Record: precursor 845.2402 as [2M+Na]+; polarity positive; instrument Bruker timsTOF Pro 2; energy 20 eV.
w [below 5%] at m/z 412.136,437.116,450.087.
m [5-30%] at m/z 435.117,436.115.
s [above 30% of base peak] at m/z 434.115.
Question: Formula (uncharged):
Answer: C21H21N3O4S
Question: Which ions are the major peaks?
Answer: 434.115 C21H21N3NaO4S+
